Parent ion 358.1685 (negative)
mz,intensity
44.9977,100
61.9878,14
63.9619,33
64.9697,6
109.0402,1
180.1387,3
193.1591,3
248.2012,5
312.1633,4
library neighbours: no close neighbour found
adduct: [M+HCOO]-
candidate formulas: C13H25F2NO5 (+0.7 ppm), C14H29F2NS2 (-2.1 ppm), C16H27NO3S (-2.8 ppm), C14H21F2N5O (-3.6 ppm), C9H27N7OS2 (-5.0 ppm); 11 CHNOPSFCl formulas within 5 ppm
formula: C16H27NO3S
groups: amide, sulfone
smiles: O=C(NC1CCS(=O)(=O)CC1)C1CCC2CCCCC2C1
instrument: Orbitrap ID-X
collision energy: NCE 60
